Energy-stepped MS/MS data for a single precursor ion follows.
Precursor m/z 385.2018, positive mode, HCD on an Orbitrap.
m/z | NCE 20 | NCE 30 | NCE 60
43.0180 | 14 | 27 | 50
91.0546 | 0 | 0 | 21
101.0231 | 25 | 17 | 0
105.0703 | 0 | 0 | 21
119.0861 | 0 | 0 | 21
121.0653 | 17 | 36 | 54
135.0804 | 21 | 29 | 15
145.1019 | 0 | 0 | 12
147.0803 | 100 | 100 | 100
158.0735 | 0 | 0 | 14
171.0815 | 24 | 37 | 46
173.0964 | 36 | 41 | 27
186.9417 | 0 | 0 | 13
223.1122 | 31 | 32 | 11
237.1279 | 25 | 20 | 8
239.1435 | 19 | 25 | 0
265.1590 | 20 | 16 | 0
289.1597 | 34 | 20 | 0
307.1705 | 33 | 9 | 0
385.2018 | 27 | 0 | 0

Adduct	[M+H-H2O]+
Fragments	307.1705 C21H23O2+; 289.1597 C21H21O+; 265.1590 C19H21O+; 239.1435 C17H19O+; 237.1279 C17H17O+; 223.1122 C16H15O+; 173.0964 C12H13O+; 171.0815 C12H11O+
Formula	C23H30O6
Class	Lipids and lipid-like molecules > Steroids and steroid derivatives > Pregnane steroids
Smiles	CC(=O)OCC(=O)C1(O)CCC2C3CCC4=CC(=O)C=CC4(C)C3C(O)CC21C
Name	prednisolone acetate
Reported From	Rehmannia glutinosa
